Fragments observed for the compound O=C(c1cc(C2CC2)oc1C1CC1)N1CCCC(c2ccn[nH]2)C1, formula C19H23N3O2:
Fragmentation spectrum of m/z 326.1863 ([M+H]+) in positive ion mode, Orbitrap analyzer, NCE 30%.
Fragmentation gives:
# >30%
175.0757
# 5-30%
147.0805 / 178.0979
# <5%
91.0541 / 105.0697 / 119.0854
